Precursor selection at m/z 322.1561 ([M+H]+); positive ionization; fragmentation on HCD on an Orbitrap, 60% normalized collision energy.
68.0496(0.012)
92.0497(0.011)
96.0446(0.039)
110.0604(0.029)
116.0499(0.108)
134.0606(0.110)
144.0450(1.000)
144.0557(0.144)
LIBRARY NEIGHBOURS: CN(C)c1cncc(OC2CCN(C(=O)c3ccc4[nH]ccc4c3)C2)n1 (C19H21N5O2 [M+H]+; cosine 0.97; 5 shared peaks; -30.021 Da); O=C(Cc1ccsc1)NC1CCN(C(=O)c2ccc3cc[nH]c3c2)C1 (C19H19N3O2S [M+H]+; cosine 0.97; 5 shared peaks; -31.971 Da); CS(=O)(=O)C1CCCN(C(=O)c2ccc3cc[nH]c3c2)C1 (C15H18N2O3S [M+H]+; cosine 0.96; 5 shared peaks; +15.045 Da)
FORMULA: C19H19N3O2
GROUPS: amide, benzene ring, pyridine, indole, pyrrolidine
SMILES: Cc1ccc(OC2CCN(C(=O)c3ccc4cc[nH]c4c3)C2)nc1
